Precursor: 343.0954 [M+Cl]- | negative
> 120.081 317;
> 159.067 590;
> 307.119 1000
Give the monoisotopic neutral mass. 308.1273
Possible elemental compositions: C10H13FN10O (+0.7 ppm), C10H21FN6S2 (+2.2 ppm), C13H21FO7 (-3.7 ppm), C9H17F5N4O2 (-3.8 ppm), C17H16N4O2 (-4.3 ppm); 19 CHNOPSFCl formulas within 5 ppm
What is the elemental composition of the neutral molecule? C17H16N4O2
What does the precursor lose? ClH (hydrogen chloride) to 307.119
Annotation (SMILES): OC(CNc1ncnc2ncccc12)c1ccc2c(c1)CCO2
MS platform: Orbitrap ID-X
Energy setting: NCE 30%
